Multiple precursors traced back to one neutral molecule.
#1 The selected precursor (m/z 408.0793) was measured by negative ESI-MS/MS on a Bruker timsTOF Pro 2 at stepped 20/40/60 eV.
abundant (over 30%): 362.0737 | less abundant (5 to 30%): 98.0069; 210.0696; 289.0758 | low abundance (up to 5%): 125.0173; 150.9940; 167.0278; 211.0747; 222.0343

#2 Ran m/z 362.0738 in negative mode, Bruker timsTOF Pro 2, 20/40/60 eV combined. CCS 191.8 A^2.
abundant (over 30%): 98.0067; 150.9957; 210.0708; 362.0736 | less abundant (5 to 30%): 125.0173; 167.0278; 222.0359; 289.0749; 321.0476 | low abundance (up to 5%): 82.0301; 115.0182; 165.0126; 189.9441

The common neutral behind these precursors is 363.0811 from 408.0793 as [M+HCOO]-; 363.0811 from 362.0738 as [M-H]-.
1. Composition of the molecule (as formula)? C17H18ClN3O2S
2. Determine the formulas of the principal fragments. from the [M-H]- precursor, 321.0476 C15H14ClN2O2S-; 210.0708 C9H12N3OS-; 150.9957 C8H4ClO-; 125.0173 C5H5N2S-; 98.0067 C4H4NS-
3. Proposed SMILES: Cc1nscc1C(=O)N1CCN(C(=O)Cc2cccc(Cl)c2)CC1
